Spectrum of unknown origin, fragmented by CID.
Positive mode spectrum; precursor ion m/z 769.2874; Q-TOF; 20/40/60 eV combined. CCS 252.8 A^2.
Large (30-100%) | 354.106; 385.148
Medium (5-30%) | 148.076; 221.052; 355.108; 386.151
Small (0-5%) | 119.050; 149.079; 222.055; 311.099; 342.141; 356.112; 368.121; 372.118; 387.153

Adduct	[2M+H]+
Neutral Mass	384.1398
Fragments	221.052 C11H7F2N2O+
Formula	C20H18F2N4O2
Rdbe	13
Smiles	CNC(=O)c1cccc(CNC(=O)c2nn(-c3c(F)cccc3F)cc2C)c1
